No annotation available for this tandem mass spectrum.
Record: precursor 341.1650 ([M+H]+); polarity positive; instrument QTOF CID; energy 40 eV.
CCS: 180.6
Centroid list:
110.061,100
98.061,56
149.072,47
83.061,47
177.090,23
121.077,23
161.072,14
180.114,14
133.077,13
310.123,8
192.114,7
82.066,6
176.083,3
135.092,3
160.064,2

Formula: C15H24N4O3S
Write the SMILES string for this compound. CN1C(=O)CC(CNS(=O)(=O)CCC2CC2)C1c1nccn1C
